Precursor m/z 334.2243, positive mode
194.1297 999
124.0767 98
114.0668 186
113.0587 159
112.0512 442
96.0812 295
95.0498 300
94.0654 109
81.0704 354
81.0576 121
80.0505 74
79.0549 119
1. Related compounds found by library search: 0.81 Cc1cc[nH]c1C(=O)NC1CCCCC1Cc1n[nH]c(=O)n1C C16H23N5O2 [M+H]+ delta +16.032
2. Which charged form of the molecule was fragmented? [M+H]+
3. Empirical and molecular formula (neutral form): C17H27N5O2
4. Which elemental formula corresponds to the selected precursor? C17H28N5O2+
5. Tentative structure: C(=O)(C=C1CCNCC1)NC1CCCCC1Cc1n[nH]c(=O)n1C
6. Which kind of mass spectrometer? Bruker timsTOF Pro 2
7. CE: 60 eV
8. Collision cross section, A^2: 176.3
